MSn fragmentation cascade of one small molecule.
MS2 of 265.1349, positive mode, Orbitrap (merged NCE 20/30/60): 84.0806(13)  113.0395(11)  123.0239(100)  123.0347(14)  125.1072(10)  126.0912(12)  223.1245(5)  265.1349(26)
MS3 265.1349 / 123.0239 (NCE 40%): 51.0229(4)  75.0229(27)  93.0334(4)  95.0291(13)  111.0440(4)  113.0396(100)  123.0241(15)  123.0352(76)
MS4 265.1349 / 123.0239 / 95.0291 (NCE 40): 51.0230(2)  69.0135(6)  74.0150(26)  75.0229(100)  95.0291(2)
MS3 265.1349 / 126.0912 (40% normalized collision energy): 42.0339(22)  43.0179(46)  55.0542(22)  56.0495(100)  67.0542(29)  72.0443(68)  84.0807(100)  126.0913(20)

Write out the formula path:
C14H18FN2O2+, minus C7H14N2O gives C7H4FO+, minus CO gives C6H4F+
C14H18FN2O2+, minus C7H6FNO gives C7H12NO+
- Which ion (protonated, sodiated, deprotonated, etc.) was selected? [M+H]+
- What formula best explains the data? C14H17FN2O2
- In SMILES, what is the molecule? CC(=O)N1CCC(NC(=O)c2ccc(F)cc2)CC1
